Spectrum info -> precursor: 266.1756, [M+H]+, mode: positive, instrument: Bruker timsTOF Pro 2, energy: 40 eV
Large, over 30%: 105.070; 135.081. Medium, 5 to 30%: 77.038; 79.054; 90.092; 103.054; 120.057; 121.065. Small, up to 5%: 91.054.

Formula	C15H23NO3
Smiles	CCC(CO)NC(=O)CC(C)c1cccc(OC)c1
